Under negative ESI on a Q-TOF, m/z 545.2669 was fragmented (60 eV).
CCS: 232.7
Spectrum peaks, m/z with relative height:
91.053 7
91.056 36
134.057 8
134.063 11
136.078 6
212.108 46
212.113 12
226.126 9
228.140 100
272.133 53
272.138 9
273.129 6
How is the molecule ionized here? [2M-H]-. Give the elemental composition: C16H19NO3. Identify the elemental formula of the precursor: C32H37N2O6-. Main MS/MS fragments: 228.140 C15H18NO-, 212.108 C14H14NO-, 91.056 C7H7-. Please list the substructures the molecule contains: carboxylic acid; amide; benzene ring; piperidine. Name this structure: 6-(2-methylbenzoyl)-6-azaspiro[2.5]octane-1-carboxylic acid. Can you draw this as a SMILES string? Cc1ccccc1C(=O)N1CCC2(CC1)CC2C(=O)O.
